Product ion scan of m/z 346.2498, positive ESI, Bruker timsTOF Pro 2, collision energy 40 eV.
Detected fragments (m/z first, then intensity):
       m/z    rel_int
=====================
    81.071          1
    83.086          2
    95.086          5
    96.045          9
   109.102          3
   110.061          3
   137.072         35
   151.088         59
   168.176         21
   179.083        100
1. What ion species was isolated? [M+H]+
2. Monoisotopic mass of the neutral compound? 345.2416
3. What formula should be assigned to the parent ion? C20H32N3O2+
4. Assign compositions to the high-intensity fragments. 179.083 C9H11N2O2+, 151.088 C8H11N2O+, 137.072 C7H9N2O+
5. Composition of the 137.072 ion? C7H9N2O+
6. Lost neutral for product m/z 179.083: C11H21N
7. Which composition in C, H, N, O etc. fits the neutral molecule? C20H31N3O2
8. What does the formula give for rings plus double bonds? 7
9. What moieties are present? amide; pyrrolidine; pyrimidine
10. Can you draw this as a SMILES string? C1CC(CC2CCCCC2)N(C(=O)CCc2c(C)nc(C)[nH]c2=O)C1
11. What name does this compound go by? 5-{3-[2-(cyclohexylmethyl)pyrrolidin-1-yl]-3-oxopropyl}-2,6-dimethyl-3,4-dihydropyrimidin-4-one
